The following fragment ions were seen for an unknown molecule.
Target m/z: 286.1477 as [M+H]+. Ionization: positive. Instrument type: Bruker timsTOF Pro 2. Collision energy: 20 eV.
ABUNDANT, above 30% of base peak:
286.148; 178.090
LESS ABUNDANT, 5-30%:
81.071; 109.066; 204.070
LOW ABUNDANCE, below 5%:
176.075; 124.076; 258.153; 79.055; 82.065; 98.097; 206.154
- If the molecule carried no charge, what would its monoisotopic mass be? 285.1399
- Calculated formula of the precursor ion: C14H24NO3S+
- For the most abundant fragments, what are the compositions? 204.070 C8H14NO3S+; 178.090 C7H16NO2S+; 176.075 C7H14NO2S+; 124.076 C7H10NO+; 109.066 C7H9O+; 81.071 C6H9+
- Proposed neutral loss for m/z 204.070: C6H10
- Formula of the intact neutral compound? C14H23NO3S
- Tentative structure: CS(=O)(=O)CC1CCN(C(=O)C2CC2C2CC2)CC1
